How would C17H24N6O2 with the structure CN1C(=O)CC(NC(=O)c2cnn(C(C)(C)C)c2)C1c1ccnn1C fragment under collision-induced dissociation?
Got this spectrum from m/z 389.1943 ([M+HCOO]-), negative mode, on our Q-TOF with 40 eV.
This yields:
110.036 36 (C4H4N3O-)
123.093 92 (C7H11N2-)
161.059 279
166.098 568 (C8H12N3O-)
176.082 1000 (C9H10N3O-)
343.188 353 (C17H23N6O2-)
